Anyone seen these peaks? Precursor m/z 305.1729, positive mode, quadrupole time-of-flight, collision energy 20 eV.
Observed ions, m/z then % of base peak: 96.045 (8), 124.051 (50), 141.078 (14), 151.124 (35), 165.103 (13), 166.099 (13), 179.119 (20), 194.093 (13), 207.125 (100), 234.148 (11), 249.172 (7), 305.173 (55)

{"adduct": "[M+H]+", "neutral_mass": "304.1648", "fragments": "207.125 C10H15N4O+, 141.078 C5H9N4O+, 124.051 C5H6N3O+", "formula": "C14H20N6O2", "name": "1,5-dimethyl-N-[(1S,2R)-2-[(1-methyl-1H-pyrazol-4-yl)oxy]cyclopentyl]-1H-1,2,3-triazole-4-carboxamide", "smiles": "Cc1c(C(=O)NC2CCCC2Oc2cnn(C)c2)nnn1C"}
